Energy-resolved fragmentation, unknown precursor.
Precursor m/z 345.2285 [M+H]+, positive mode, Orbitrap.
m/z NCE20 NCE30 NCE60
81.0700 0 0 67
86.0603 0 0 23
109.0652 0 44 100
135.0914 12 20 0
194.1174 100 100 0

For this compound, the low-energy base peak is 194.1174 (C11H16NO2+) and the high-energy base peak is 109.0652 (C7H9O+).
{"fragments": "194.1174 C11H16NO2+; 135.0914 C8H11N2+; 109.0652 C7H9O+; 86.0603 C4H8NO+; 81.0700 C6H9+", "formula": "C19H28N4O2", "smiles": "Cn1nc(C2CC2)cc1CNC(=O)C1CCCCC1N1CCCC1=O"}
